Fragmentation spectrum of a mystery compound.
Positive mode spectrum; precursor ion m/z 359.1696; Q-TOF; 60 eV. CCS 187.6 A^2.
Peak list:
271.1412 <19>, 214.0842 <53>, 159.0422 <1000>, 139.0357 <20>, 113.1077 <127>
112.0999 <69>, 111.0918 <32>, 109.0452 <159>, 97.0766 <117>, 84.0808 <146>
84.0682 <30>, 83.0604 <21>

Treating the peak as [M+H]+ leaves a neutral of 359.1696 - 1.0073 = 358.1623 Da.
70 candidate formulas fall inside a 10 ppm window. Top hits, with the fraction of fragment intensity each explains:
C9H21F3N10S -0.1 ppm, 96%
C16H21F3N4O2 +1.9 ppm, 100%
C14H18N10O2 +2.5 ppm, 91%
C16H24F2N4OS -4.4 ppm, 100%
C19H20F2N4O +5.0 ppm, 99%
Rather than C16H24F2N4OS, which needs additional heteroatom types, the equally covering C16H21F3N4O2 is selected (+1.9 ppm, RDBE 7).
Fragment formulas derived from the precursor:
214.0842 C11H11F3N+, loss of C5H11N3O2
159.0422 C8H6F3+, loss of C8H16N4O2
113.1077 C6H13N2+, loss of C10H9F3N2O2
112.0999 C6H12N2+, loss of C10H10F3N2O2
111.0918 C6H11N2+, loss of C10H11F3N2O2
109.0452 C7H6F+, loss of C9H16F2N4O2
97.0766 C5H9N2+, loss of C11H13F3N2O2
84.0808 C5H10N+, loss of C11H12F3N3O2
84.0682 C4H8N2+, loss of C12H14F3N2O2
Bond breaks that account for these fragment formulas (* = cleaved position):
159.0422 *Cc1ccc(C(F)(F)F)cc1
113.1077 *C(C)N1CCN(*)CC1
112.0999 *C(C)N1CCN(*)CC1
111.0918 *C(C)N1CCN(*)CC1
Final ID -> CC(C(=O)NC(N)=O)N1CCN(Cc2ccc(C(F)(F)F)cc2)CC1 | C16H21F3N4O2
